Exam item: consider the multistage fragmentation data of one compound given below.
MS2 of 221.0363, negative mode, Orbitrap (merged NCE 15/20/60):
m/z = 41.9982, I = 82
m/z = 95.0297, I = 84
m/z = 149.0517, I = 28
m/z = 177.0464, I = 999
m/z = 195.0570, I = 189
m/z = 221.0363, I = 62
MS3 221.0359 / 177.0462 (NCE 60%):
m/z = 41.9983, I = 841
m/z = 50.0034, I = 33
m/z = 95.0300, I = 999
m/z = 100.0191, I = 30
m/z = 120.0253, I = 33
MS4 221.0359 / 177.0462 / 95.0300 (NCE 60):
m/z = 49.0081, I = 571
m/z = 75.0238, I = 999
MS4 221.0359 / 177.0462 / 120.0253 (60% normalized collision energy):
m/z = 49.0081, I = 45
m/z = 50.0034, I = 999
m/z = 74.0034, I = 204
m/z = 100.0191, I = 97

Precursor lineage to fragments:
C10H6FN2O3-, minus CO2 gives C9H6FN2O-, minus C2H3NO gives C7H3FN-
Q: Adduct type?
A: [M-H]-
Q: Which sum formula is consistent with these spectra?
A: C10H7FN2O3
Q: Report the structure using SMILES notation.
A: n1cn(CC(=O)O)c(=O)c2cc(F)ccc12
